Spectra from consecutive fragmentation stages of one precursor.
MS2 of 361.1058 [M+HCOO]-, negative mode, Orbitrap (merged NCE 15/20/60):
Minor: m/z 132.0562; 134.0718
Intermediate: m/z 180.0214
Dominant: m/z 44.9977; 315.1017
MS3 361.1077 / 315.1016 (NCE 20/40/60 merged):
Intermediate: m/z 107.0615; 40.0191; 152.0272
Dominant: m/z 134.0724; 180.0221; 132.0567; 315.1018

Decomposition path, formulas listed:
C17H18ClN4O3-, minus CH2O2 gives C16H16ClN4O-
FORMULA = C16H17ClN4O
SMILES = CC(NC(=O)N1CCc2nccnc2C1)c1cccc(Cl)c1
